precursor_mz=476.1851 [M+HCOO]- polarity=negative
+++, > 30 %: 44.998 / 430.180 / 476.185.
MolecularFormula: C22H29N3O4S
Which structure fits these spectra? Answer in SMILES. COC1(CNC(=O)NC(c2ccccc2)c2ccccc2)CCN(S(C)(=O)=O)CC1
MS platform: Orbitrap ID-X
Collision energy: NCE 15%
